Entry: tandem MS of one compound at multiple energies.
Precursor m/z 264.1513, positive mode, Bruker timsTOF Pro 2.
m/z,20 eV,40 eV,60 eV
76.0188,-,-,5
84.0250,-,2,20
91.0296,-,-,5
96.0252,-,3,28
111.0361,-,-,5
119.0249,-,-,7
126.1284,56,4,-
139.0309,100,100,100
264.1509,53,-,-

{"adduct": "[M+H]+", "fragments": "139.0309 C6H4FN2O+, 126.1284 C8H16N+, 96.0252 C5H3FN+", "formula": "C14H18FN3O", "smiles": "Fc1cncc(NC(=O)N2CCC(C3CCC3)C2)c1"}
